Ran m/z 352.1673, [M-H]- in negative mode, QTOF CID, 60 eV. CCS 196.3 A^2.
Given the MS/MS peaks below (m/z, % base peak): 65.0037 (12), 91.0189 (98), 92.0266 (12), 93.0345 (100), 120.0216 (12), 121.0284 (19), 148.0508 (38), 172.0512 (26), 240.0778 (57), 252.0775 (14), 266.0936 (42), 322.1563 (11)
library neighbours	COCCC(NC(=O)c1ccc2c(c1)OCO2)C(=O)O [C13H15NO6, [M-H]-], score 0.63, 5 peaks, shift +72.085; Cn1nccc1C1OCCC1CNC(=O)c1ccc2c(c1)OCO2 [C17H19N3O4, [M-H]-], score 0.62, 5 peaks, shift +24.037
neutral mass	353.1739
formula	C20H23N3O3
precursor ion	C20H22N3O3-
neutral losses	CH2O (formaldehyde) to 322.1563
groups	amide, benzene ring, pyridine, piperidine
smiles	C1CCC(C)N(c2ncc(NC(=O)c3ccc4c(c3)OCO4)cc2C)C1
